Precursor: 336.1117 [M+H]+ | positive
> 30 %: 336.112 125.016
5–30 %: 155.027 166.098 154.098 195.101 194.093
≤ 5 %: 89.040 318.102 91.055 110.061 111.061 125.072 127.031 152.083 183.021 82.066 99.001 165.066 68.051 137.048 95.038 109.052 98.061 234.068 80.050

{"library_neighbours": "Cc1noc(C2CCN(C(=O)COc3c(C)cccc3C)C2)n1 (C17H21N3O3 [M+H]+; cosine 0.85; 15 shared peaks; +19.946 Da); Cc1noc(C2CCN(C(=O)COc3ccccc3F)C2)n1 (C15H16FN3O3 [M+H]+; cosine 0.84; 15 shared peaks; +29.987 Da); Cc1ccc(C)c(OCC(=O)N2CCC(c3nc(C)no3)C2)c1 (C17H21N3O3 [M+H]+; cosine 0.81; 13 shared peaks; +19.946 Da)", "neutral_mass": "335.1037", "formula": "C16H18ClN3O3", "diagnostic_ions": "125.016 = chlorobenzyl", "smiles": "Cc1noc(C2CCN(C(=O)COc3cccc(Cl)c3C)C2)n1", "instrument": "Bruker timsTOF Pro 2", "collision_energy": "20/40/60 eV combined", "ccs": "181.6"}
